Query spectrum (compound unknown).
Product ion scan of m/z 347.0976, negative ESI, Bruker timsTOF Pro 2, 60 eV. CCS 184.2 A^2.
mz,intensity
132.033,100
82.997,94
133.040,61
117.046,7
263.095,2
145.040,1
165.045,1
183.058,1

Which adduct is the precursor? [M-H]-
What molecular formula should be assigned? C19H16N4OS
Molecular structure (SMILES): O=C(Nc1ccccc1NCc1cn2ccccc2n1)c1cccs1
